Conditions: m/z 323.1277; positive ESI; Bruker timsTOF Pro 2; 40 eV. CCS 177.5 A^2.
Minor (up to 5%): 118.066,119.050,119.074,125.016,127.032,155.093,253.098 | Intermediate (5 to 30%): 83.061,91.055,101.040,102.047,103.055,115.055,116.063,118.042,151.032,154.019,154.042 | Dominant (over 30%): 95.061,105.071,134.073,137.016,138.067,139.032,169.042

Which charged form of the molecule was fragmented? [M+H]+
From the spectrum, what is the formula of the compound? C15H19ClN4O2
Enter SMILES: c1cc(C(COC)NC(=O)NCc2ccnn2C)ccc1Cl
